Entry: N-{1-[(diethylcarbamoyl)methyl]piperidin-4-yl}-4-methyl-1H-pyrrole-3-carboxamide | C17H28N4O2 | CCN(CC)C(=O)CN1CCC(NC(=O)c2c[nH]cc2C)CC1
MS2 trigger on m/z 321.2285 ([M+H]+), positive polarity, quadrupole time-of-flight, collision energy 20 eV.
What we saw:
108.045 13
113.108 6
177.103 7
197.165 7
214.192 76
220.145 33
321.229 100
CCS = 183.6
